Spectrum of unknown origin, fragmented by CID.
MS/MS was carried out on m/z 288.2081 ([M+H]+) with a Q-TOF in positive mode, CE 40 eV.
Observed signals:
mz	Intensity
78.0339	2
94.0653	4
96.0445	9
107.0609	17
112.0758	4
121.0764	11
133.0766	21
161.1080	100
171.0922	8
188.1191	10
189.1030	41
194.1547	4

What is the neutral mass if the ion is [M+H]+? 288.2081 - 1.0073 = 287.2008 Da.
Mass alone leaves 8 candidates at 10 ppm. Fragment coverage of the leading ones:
C17H25N3O +3.7 ppm, 100%
C7H23F2N9O +5.1 ppm, 27%
C10H22FN9 +9.1 ppm, 22%
Chosen: C17H25N3O. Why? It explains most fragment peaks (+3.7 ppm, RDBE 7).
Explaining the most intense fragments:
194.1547 C12H20NO+, loss of C5H6N2
189.1030 C11H13N2O+, loss of C6H13N
188.1191 C11H14N3+, loss of C6H12O
171.0922 C11H11N2+, loss of C6H15NO
161.1080 C10H13N2+, loss of C7H13NO
133.0766 C8H9N2+, loss of C9H17NO
121.0764 C7H9N2+, loss of C10H17NO
107.0609 C6H7N2+, loss of C11H19NO
96.0445 C5H6NO+, loss of C12H20N2
Structural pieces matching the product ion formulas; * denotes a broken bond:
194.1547 *CCCC(C*)C(=O)NCC1CCCC1
189.1030 *C(=O)C1CCCN(c2ccccn2)C1
161.1080 *C1CCCN(c2ccccn2)C1
Final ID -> O=C(NCC1CCCC1)C1CCCN(c2ccccn2)C1 | C17H25N3O
